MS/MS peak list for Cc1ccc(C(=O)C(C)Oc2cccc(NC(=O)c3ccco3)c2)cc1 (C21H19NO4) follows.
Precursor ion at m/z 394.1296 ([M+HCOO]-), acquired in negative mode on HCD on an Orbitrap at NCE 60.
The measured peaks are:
44.9976:76; 134.0240:32; 144.0447:16; 147.0318:48; 172.0395:61; 173.0473:100; 200.0343:92; 201.0421:71; 202.0498:9
